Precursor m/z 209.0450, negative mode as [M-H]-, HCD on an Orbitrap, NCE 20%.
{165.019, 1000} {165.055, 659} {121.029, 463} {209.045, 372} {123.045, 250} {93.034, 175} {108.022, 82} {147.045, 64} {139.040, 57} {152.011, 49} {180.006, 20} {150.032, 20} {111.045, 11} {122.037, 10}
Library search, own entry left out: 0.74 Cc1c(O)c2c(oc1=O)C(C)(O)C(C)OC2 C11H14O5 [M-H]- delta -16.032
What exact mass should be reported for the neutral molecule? 210.0528
Composition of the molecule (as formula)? C10H10O5
Proposed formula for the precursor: C10H9O5-
Neutral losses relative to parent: CO2 (carbon dioxide) to 165.055
Ring/double-bond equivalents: 6
What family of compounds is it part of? Benzoic acids and derivatives
To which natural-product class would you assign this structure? Shikimates and Phenylpropanoids / Coumarins
Inferred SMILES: C1(C)OC(=O)c2c(O)ccc(O)c2C1O
